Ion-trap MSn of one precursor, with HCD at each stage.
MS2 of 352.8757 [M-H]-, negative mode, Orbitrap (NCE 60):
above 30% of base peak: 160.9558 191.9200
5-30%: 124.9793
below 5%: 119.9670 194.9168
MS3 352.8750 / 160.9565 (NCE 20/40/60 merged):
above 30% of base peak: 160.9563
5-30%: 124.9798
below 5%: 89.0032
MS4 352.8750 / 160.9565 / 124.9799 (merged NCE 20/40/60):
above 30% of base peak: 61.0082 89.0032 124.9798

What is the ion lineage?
C12H5Cl4O2S-, minus C6H2Cl2OS gives C6H3Cl2O-, minus ClH gives C6H2ClO-
Question: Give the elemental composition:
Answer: C12H6Cl4O2S
Question: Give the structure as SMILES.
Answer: Oc1c(Cl)cc(Cl)cc1Sc1cc(Cl)cc(Cl)c1O
Question: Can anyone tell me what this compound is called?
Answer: bithionol
